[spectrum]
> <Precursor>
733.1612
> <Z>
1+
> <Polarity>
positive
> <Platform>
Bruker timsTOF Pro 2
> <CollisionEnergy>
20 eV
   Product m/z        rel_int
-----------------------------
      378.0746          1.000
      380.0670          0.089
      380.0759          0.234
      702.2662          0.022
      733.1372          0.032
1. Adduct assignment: [2M+Na]+
2. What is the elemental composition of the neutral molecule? C16H19Cl2N3O2
3. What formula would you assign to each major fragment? 378.0746 C16H19Cl2N3NaO2+
